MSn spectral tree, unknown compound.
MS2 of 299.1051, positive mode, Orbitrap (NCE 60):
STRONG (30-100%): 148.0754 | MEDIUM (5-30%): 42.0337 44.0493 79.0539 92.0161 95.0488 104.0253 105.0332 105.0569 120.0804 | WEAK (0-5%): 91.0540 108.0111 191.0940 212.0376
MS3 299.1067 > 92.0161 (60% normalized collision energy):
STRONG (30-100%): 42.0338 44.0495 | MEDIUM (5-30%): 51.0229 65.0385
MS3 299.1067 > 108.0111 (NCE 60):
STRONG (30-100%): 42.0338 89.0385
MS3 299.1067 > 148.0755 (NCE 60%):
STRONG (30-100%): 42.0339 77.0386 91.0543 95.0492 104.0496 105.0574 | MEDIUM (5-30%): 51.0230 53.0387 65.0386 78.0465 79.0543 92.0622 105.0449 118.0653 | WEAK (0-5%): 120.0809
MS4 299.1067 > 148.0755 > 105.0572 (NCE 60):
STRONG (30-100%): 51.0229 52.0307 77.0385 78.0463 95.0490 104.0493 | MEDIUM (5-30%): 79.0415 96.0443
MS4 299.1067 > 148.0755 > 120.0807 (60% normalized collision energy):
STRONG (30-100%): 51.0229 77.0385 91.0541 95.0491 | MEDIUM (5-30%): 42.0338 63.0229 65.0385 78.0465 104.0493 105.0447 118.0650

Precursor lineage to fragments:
C13H19N2O4S+ -(C11H13NO3)-> C2H6NOS+
C13H19N2O4S+ -(C11H13NO2)-> C2H6NO2S+
C13H19N2O4S+ -(C4H9NO3S)-> C9H10NO+ -(C2H3O)-> C7H7N+
C13H19N2O4S+ -(C4H9NO3S)-> C9H10NO+ -(CO)-> C8H10N+
{"adduct": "[M+H]+", "formula": "C13H18N2O4S", "smiles": "c1(S(=O)(=O)N(C)C)ccc(C(=O)N2CC(CO)C2)cc1"}
